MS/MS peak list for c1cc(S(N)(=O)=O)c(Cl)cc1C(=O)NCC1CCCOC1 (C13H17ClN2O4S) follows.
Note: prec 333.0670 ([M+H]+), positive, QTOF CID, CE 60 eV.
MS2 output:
strong (>30%): 99.0002 108.9846 [C6H2Cl+] 126.9951 154.0061 [C7H5ClNO+] 154.9915
medium (5-30%): 72.9852 90.0345 91.0184 126.0112 [C6H5ClN+] 142.9903 172.9463 [C6H2ClO2S+] 217.9681 [C7H5ClNO3S+]
Ion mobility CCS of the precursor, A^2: 178.2
